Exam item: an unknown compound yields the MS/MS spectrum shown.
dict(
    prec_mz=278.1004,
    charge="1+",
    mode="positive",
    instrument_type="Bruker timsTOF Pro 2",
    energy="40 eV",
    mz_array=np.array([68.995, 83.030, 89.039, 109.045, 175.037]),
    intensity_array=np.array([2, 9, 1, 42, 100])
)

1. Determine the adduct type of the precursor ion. [M+H]+
2. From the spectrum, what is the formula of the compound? C12H14F3NO3
3. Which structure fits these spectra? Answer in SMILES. CC(C(=O)O)N(C)Cc1cccc(OC(F)(F)F)c1
